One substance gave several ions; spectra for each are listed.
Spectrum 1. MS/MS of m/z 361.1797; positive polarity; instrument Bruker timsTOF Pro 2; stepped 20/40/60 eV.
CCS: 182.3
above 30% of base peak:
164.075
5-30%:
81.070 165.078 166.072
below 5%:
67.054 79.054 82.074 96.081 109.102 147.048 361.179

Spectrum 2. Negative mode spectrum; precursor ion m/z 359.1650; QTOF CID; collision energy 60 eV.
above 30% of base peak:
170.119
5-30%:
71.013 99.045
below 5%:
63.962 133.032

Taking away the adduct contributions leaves 360.1724 from 361.1797 as [M+H]+; 360.1723 from 359.1650 as [M-H]-.
Formula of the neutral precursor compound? C16H28N2O5S. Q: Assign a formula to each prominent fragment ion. from the [M-H]- precursor, 170.119 C9H16NO2-, 99.045 C5H7O2-, 71.013 C3H3O2-. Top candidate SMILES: CC(NC(=O)NCC1CCCCS1(=O)=O)C1CC(C(=O)O)C1(C)C.
